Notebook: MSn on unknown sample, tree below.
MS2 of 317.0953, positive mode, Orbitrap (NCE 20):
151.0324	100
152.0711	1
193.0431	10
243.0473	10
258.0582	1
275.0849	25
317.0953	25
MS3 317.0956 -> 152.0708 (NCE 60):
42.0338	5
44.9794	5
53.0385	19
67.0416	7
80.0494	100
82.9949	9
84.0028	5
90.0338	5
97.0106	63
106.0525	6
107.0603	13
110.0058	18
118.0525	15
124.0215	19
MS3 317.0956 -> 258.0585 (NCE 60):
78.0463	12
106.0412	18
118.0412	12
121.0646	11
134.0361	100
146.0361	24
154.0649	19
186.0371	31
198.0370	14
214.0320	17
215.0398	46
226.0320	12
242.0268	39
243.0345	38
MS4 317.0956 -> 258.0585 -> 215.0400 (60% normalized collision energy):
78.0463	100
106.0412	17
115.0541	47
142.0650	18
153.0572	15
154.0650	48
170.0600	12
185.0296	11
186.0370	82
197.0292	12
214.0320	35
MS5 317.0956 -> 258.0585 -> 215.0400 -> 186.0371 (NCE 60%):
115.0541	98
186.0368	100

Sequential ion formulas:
C16H17N2O3S+ -(C8H7NOS)-> C8H10NO2+
C16H17N2O3S+ -(C2H5NO)-> C14H12NO2S+ -(C2H3O)-> C12H9NOS+ -(CHO)-> C11H8NS+
Q: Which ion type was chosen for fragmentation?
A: [M+H]+
Q: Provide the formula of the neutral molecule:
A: C16H16N2O3S
Q: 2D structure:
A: COc1ccc(C2CC(c3ccsc3)=NN2C(C)=O)cc1O
